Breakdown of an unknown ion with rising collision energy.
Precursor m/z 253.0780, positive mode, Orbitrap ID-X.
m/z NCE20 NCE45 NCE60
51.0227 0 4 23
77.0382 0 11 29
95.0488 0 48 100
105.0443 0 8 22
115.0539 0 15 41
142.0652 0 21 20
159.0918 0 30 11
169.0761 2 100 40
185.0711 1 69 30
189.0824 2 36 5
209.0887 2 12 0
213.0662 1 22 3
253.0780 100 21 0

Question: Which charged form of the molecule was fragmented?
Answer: [M+H]+
Question: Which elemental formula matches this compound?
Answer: C12H10F2N2O2
Question: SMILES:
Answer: Cc1nn(-c2ccccc2)c(C(F)F)c1C(=O)O
